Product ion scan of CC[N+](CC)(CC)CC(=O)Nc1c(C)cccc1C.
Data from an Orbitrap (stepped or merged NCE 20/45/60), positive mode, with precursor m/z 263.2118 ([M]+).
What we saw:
large (30-100%): 263.212 [C16H27N2O+] 86.096 [C5H12N+]. medium (5-30%): 58.065. small (0-5%): 134.096 [C9H12N+].
